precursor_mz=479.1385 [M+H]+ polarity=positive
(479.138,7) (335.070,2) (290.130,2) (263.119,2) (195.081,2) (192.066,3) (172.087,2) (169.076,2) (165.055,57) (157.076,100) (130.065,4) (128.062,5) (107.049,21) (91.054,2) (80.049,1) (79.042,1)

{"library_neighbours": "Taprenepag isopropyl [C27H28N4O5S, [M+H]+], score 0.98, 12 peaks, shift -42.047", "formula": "C24H22N4O5S", "name": "Taprenepag", "smiles": "O=C(O)COc1cccc(CN(Cc2ccc(-n3cccn3)cc2)S(=O)(=O)c2cccnc2)c1", "instrument": "Orbitrap ID-X", "collision_energy": "NCE 20/45/60 merged"}
